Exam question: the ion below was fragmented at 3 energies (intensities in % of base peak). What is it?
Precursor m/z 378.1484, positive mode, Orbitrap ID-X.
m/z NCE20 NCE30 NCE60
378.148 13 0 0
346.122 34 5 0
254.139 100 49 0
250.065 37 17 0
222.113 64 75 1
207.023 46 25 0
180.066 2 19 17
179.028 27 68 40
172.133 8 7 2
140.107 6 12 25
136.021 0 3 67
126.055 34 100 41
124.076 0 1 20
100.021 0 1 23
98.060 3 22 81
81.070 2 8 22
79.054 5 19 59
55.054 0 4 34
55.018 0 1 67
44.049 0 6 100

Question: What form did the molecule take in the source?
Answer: [M+H]+
Question: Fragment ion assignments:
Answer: 346.122 C17H20N3O3S+, 250.065 C11H12N3O2S+, 207.023 C9H7N2O2S+, 180.066 C9H10NO3+, 179.028 C8H7N2OS+, 140.107 C8H14NO+, 126.055 C6H8NO2+, 124.076 C7H10NO+
Question: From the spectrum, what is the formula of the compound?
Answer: C18H23N3O4S
Question: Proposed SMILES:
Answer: COC1CCC2OCCN(C(=O)CCc3nc(-c4cccs4)no3)C2C1
